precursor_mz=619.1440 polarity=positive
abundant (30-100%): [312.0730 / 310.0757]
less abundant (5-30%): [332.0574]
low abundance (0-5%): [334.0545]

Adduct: [2M+H]+
Formula: C14H13ClFN3O2
Precursor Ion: C28H27Cl2F2N6O4+
Rdbe: 9
Instrument: Bruker timsTOF Pro 2
Collision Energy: 20 eV
Ccs: 222.5
